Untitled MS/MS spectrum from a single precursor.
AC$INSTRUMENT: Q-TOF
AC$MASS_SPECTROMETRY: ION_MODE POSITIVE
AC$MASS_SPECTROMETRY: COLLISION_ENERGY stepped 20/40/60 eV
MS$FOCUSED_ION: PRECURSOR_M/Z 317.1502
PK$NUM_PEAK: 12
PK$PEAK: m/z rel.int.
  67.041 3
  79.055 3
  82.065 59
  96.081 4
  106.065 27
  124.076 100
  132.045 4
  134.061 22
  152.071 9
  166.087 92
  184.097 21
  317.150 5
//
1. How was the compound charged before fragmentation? [M+H]+
2. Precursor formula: C17H21N2O4+
3. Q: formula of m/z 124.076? C7H10NO+
4. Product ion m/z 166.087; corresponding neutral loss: C8H9NO2
5. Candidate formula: C17H20N2O4
6. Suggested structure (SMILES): c1(NC(=O)CC(C)c2c(C)noc2C)ccccc1CC(=O)O
